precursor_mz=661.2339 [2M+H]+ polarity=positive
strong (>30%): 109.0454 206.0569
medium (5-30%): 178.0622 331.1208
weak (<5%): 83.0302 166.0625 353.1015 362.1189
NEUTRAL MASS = 330.1128
FORMULA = C16H15FN4O3
RDBE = 11
SMILES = Cc1c(C#N)c(=O)n(CC(=O)NCc2ccc(F)cc2)c(=O)n1C
INSTRUMENT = Bruker timsTOF Pro 2
COLLISION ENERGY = 40 eV
CCS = 231.0
